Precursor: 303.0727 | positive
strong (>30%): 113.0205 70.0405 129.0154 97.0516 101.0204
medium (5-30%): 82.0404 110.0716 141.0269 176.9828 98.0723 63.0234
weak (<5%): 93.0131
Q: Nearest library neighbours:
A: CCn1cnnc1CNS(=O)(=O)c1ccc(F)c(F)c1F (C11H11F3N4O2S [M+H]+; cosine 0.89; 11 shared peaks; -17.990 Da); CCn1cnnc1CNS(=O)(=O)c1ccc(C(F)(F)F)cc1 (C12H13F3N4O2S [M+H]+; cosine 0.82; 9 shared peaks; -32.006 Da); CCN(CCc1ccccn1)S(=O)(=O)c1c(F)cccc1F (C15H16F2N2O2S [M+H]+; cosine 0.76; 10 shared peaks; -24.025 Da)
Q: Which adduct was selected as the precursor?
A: [M+H]+
Q: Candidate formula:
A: C11H12F2N4O2S
Q: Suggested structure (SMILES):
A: CCn1cnnc1CNS(=O)(=O)c1c(F)cccc1F
Q: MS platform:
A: Bruker timsTOF Pro 2
Q: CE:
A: 60 eV
Q: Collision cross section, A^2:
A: 161.8
